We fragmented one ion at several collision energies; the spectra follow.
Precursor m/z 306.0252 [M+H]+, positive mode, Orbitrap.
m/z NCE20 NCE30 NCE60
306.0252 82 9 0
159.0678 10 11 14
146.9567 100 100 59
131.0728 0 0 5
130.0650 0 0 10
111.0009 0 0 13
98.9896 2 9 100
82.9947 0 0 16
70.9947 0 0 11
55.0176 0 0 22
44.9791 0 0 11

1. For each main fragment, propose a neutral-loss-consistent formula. 159.0678 C10H9NO+, 146.9567 C4H3O2S2+, 130.0650 C9H8N+, 82.9947 C4H3S+
2. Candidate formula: C14H11NO3S2
3. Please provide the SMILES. Cc1cc(=O)n(S(=O)(=O)c2cccs2)c2ccccc12
4. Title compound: 4-methyl-1-(2-thienylsulfonyl)-2(1H)-quinolinone
